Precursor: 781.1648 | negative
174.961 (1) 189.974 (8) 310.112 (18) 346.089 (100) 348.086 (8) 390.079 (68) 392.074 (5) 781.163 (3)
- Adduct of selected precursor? [2M-H]-
- What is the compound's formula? C16H22ClNO6S
- Proposed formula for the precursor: C32H43Cl2N2O12S2-
- Major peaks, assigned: 390.079 C16H21ClNO6S-, 346.089 C15H21ClNO4S-, 310.112 C15H20NO4S-, 189.974 C6H5ClNO2S-
- Connectivity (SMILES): CC(C)(CNS(=O)(=O)c1ccc(C(=O)O)c(Cl)c1)C1(O)CCOCC1
- Which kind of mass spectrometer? Bruker timsTOF Pro 2
- Energy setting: 20/40/60 eV combined
- Collision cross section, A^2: 261.6
